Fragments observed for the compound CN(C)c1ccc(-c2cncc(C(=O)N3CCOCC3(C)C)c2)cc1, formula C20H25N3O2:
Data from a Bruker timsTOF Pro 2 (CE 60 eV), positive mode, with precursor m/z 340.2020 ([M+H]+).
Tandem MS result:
mz 154.0656, height 43 | mz 155.0720, height 22 | mz 156.0802, height 22 | mz 168.0705, height 36 | mz 182.0845, height 25 | mz 183.0919, height 100 | mz 197.1075, height 78 | mz 198.1151, height 66
CCS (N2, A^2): 193.4
